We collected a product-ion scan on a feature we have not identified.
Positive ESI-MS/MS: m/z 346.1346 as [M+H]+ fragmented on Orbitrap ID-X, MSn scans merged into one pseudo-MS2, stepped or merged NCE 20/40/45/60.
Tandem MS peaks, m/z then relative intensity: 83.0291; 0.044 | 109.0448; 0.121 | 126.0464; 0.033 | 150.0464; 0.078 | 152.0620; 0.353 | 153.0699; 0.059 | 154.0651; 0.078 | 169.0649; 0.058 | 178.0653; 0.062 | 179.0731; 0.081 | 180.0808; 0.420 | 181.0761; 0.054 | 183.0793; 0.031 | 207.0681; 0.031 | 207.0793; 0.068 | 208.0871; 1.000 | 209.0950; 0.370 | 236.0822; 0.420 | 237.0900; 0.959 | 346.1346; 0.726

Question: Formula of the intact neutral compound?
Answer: C21H16FN3O
Question: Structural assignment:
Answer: Fc1ccc(COc2cccc(-c3[nH]ncc3-c3ccncc3)c2)cc1
Question: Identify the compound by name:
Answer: LolCDE-IN-1
